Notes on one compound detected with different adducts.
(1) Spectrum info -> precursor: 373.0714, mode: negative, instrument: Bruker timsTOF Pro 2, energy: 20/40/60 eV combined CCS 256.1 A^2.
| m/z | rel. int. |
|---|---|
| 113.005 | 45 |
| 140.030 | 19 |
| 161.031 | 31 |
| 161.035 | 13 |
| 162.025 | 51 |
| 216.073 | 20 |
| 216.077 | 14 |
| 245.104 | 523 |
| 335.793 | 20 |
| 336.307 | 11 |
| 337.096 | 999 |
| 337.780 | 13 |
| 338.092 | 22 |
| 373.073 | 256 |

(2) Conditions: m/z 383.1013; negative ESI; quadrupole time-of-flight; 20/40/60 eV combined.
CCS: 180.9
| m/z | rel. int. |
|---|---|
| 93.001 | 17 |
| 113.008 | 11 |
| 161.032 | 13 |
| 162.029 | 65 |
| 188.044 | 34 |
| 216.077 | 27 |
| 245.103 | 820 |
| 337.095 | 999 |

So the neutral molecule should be 338.1020 from 373.0714 as [M+Cl]-, 338.1031 from 383.1013 as [M+HCOO]-.
Empirical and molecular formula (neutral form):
C12H17F3N4O2S
What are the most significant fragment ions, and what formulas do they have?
from the [M+Cl]- precursor, 337.096 C12H16F3N4O2S-
Chemical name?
N-[1-(ethanesulfonyl)piperidin-4-yl]-6-(trifluoromethyl)pyridazin-3-amine
What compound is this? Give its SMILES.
CCS(=O)(=O)N1CCC(Nc2ccc(C(F)(F)F)nn2)CC1
